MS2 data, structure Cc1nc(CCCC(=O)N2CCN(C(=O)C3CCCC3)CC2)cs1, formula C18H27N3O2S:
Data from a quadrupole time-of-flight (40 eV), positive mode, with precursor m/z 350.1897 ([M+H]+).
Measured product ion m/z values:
tall, above 30% of base peak: 140.054 [C7H10NS+], 168.048 [C8H10NOS+]. medium, 5-30%: 87.092 [C4H11N2+], 112.022 [C5H6NS+], 170.045. short, below 5%: 69.070 [C5H9+], 254.132 [C12H20N3OS+].
Collision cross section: 186.7
